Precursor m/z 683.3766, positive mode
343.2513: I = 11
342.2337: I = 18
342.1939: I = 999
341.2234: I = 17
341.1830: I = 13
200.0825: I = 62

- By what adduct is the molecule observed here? [2M+H]+
- Give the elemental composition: C18H23N5O2
- Tentative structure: CN1CCN(C(=O)c2cccc(Nc3cnn(C)c3)c2)C(C)(C)C1=O
- Instrument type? Bruker timsTOF Pro 2
- Energy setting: 20 eV
- Collision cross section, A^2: 264.2
